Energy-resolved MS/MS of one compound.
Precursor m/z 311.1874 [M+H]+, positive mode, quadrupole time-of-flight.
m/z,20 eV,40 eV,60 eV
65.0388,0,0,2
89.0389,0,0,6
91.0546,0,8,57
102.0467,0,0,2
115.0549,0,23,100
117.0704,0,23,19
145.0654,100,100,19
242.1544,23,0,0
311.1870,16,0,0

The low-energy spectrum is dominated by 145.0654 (C10H9O+), the high-energy spectrum by 115.0549 (C9H7+).
Question: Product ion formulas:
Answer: 242.1544 C16H20NO+, 145.0654 C10H9O+, 117.0704 C9H9+, 115.0549 C9H7+, 91.0546 C7H7+
Question: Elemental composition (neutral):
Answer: C18H22N4O
Question: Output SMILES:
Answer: O=C(c1cccc(C2CC2)c1)N1CCC(Cn2cnnc2)CC1
